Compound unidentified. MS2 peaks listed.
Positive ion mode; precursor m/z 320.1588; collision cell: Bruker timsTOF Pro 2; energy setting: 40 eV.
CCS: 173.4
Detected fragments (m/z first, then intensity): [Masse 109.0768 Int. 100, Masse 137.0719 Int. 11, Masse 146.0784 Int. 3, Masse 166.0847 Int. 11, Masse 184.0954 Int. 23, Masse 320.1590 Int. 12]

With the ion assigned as [M+H]+, the free molecule has mass 320.1588 - 1.0073 = 319.1515.
Mass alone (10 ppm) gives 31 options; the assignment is C14H20F3N3O2, error +2.4 ppm, RDBE 5.
Interpreting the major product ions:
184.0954 C7H13F3NO+, loss of C7H8N2O
166.0847 C7H11F3N+, loss of C7H10N2O2
146.0784 C7H10F2N+, loss of C7H11FN2O2
Fragment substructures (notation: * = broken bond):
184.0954 *N1CCCC(O)(C(F)(F)F)CC1
166.0847 *N1CCCC(*)(C(F)(F)F)CC1
With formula C14H20F3N3O2, the structure that explains the spectrum is Cc1c(CC(=O)N2CCCC(O)(C(F)(F)F)CC2)cnn1C.
Stereoisomers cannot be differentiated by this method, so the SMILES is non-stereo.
